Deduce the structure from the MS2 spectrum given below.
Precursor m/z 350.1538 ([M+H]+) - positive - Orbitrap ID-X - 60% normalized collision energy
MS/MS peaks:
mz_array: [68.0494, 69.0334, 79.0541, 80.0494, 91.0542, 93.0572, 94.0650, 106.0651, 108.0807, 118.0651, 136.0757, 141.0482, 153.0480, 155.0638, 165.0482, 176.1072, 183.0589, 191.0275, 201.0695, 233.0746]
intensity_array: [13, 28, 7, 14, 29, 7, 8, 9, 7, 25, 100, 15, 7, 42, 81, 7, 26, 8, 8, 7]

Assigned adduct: [M+H]+. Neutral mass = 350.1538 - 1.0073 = 349.1465 Da.
Candidate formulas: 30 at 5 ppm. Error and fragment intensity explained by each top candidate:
C17H23N3O3S +1.5 ppm, 100%
C14H24FN3O4S -1.8 ppm, 97%
C12H24ClN7OS +3.9 ppm, 97%
C11H24N7O2PS +4.4 ppm, 98%
Note: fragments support C17H23N3O3S best. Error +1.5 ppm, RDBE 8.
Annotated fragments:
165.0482 C8H9N2S+, loss of C9H15NO3
155.0638 C7H11N2S+, loss of C10H13NO3
136.0757 C8H10NO+, loss of C9H14N2O2S
91.0542 C7H7+, loss of C10H17N3O3S
69.0334 C4H5O+, loss of C13H19N3O2S
It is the C17H23N3O3S compound drawn as COC(=O)c1nc(NC(=O)CCCn2cccc2)sc1CC(C)C.
